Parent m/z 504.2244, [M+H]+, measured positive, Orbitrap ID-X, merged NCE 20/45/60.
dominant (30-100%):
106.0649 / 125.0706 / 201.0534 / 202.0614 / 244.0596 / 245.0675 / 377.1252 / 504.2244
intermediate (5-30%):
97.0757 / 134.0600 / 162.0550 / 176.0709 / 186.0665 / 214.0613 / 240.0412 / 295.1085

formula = C27H29N5O5
smiles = CCCn1c(=O)c2[nH]c(-c3ccc(OCC(=O)Nc4ccc(C(C)=O)cc4)cc3)nc2n(CCC)c1=O
